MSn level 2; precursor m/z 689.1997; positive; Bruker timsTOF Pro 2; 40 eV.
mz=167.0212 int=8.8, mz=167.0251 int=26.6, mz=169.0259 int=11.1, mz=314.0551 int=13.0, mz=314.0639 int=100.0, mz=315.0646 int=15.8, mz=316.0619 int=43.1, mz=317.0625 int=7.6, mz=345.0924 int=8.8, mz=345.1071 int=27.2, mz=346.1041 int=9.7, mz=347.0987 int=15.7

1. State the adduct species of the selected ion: [2M+H]+
2. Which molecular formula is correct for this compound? C15H21ClN2O3S
3. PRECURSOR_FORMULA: C30H43Cl2N4O6S2+
4. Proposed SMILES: CNS(=O)(=O)CC1CCCN1C(=O)c1cc(C)c(C)cc1Cl
